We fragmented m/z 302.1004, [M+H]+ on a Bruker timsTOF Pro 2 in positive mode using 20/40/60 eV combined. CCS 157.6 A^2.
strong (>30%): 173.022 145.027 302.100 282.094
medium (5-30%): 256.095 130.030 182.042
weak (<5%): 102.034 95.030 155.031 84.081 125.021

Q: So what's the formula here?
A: C14H14F3NO3
Q: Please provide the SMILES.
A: CC1(C(=O)O)CCN(C(=O)c2ccccc2C(F)(F)F)C1
